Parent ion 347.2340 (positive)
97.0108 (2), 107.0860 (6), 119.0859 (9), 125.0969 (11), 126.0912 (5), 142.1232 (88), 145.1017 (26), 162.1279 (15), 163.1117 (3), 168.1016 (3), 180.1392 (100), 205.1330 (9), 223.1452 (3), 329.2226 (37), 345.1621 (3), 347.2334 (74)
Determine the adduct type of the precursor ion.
[M+H]+
Formula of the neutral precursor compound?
C20H30N2O3
Formula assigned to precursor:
C20H31N2O3+
Groups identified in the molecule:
alcohol, urea, benzene ring
SMILES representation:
CC(O)CC(CNC(=O)NC1CCCC2OCCC12)c1ccccc1
MS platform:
Bruker timsTOF Pro 2
Which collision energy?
20 eV
CCS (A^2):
185.8
